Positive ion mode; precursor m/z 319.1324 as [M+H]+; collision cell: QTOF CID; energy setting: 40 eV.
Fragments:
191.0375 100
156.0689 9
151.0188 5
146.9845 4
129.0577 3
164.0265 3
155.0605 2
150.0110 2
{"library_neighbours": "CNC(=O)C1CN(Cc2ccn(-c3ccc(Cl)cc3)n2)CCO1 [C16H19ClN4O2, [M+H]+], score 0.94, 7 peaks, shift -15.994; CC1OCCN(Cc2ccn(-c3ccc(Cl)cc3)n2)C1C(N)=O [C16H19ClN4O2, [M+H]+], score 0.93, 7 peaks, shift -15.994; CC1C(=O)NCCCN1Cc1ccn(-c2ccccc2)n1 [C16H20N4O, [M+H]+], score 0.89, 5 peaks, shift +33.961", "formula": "C16H19ClN4O", "fragments": "191.0375 C10H8ClN2+; 156.0689 C10H8N2+", "smiles": "CN1CCCN(Cc2ccn(-c3ccc(Cl)cc3)n2)CC1=O"}
